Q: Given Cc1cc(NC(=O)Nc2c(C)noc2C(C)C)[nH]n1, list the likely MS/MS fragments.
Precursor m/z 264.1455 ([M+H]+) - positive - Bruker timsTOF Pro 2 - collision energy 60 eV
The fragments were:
above 30% of base peak: 96.057 [C4H6N3+]	124.051 [C5H6N3O+]. 5-30%: 69.009	81.046 [C4H5N2+]	98.072 [C4H8N3+]	109.028. below 5%: 69.046 [C3H5N2+]	72.082	80.051 [C5H6N+]	82.067 [C5H8N+]	83.025	97.041 [C4H5N2O+].
Ion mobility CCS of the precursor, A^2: 166.2
